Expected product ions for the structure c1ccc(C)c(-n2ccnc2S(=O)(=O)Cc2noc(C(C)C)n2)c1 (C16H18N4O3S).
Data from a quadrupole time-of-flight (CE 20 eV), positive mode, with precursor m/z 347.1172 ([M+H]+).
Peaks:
159.092	206
196.088	25
205.044	270
223.054	999
277.076	41
283.156	31
347.118	868
Ion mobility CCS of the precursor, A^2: 176.2
